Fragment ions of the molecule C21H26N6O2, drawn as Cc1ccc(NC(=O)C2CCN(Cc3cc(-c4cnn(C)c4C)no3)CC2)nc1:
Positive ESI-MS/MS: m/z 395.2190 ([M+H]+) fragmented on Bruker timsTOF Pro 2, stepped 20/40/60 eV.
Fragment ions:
96.081|61
109.076|16
121.076|24
124.076|53
148.087|30
173.107|15
176.083|18
189.102|10
201.103|20
232.145|51
259.156|34
287.151|57
395.220|100
Collision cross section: 200.2
